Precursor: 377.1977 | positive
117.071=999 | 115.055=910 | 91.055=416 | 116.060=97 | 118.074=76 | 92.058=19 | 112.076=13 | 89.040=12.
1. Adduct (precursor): [M+H]+
2. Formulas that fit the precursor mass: C22H24N4O2 (+1.3 ppm), C18H29FO7 (+1.8 ppm), C22H32OS2 (+2.6 ppm); 71 CHNOPSFCl formulas within 10 ppm
3. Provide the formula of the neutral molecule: C22H24N4O2
4. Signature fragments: 91.055 = benzyl/tropylium
5. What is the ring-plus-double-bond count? 13
6. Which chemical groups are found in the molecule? methoxy, tertiary amine, benzene ring, pyridine, piperidine
7. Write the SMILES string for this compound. COC1(c2nc(-c3ccccn3)no2)CCN(CC=Cc2ccccc2)CC1
8. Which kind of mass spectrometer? Bruker timsTOF Pro 2
9. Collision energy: 60 eV
10. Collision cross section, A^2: 191.6
